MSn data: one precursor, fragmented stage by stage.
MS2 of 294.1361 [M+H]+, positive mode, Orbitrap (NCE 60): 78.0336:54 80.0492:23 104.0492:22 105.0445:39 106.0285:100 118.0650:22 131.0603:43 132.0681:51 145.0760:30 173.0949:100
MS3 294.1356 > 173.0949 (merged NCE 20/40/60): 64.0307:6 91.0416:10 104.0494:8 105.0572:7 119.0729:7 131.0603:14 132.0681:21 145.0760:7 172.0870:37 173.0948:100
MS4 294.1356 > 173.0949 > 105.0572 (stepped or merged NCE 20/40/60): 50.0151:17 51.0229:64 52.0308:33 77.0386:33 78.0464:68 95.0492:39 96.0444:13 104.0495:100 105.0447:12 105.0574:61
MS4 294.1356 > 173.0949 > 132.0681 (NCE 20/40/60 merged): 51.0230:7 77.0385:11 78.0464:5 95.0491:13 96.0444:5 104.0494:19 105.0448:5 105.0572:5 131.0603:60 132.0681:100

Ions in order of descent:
C16H16N5O+ -(C6H5N2O)-> C10H11N3+ -(C2H3N)-> C8H8N2+
{"formula": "C16H15N5O", "smiles": "c1cnc(C)n1-c1ccc(CNC(=O)c2cccnc2)cn1"}
